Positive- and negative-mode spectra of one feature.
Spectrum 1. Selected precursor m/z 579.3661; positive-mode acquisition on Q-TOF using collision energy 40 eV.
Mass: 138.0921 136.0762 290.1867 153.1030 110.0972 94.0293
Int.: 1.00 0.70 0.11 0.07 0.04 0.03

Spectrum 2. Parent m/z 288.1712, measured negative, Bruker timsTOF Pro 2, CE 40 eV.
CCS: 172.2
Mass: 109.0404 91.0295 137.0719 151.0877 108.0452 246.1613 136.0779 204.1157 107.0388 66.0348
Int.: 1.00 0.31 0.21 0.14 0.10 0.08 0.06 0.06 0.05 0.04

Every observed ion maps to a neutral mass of 289.1794 from 579.3661 as [2M+H]+, 289.1785 from 288.1712 as [M-H]-.
Formula	C16H23N3O2
Fragments	from the [2M+H]+ precursor, 290.1867 C16H24N3O2+; 153.1030 C8H13N2O+; 138.0921 C8H12NO+; 136.0762 C8H10NO+; 110.0972 C7H12N+
Smiles	CC(C)n1cccc1C(=O)NC12CCCCC1NC(=O)C2
